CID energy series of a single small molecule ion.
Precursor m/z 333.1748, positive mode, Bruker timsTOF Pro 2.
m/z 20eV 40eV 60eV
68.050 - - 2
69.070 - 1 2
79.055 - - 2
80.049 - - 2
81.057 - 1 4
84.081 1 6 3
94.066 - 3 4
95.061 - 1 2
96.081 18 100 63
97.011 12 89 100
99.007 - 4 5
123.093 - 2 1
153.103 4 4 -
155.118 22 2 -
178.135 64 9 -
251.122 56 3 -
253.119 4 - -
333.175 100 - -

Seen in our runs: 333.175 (C17H25N4OS+) tops the low-energy scan, 97.011 (C5H5S+) tops the high-energy scan.
Question: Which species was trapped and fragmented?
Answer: [M+H]+
Question: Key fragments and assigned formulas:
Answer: 251.122 C13H19N2OS+; 178.135 C10H16N3+; 155.118 C8H15N2O+; 97.011 C5H5S+; 96.081 C6H10N+
Question: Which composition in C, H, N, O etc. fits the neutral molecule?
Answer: C17H24N4OS
Question: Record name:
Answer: N-methyl-2-{2-[(4-methyl-1H-pyrazol-1-yl)methyl]pyrrolidin-1-yl}-N-[(thiophen-2-yl)methyl]acetamide
Question: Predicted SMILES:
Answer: Cc1cnn(CC2CCCN2CC(=O)N(C)Cc2cccs2)c1
